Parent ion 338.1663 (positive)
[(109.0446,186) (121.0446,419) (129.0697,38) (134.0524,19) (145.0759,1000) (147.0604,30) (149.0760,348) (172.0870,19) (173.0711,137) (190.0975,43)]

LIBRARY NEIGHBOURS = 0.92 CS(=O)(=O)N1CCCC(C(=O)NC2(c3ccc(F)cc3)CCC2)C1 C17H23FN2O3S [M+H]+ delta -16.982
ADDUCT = [M+H]+
FORMULA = C20H20FN3O
SMILES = Cc1cccn2c(CC(=O)NCC3(c4ccc(F)cc4)CC3)cnc12
INSTRUMENT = Orbitrap ID-X
COLLISION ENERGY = NCE 45%
